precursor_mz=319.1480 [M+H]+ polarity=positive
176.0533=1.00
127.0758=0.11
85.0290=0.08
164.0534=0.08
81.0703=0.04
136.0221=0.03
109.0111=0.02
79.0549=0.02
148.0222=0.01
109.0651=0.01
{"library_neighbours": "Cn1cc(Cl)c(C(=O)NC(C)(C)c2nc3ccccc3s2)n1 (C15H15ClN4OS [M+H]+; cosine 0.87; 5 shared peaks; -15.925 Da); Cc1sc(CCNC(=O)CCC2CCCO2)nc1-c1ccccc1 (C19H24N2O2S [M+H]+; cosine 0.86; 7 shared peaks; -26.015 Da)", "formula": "C17H22N2O2S", "precursor_ion": "C17H23N2O2S+", "fragments": "176.0533 C10H10NS+, 164.0534 C9H10NS+, 136.0221 C7H6NS+, 127.0758 C7H11O2+, 85.0290 C4H5O2+, 81.0703 C6H9+", "groups": "amide; benzene ring; thiazole", "smiles": "CC(CNC(=O)CCC1CCCO1)c1nc2ccccc2s1", "instrument": "Bruker timsTOF Pro 2", "collision_energy": "40 eV", "ccs": "173.9"}
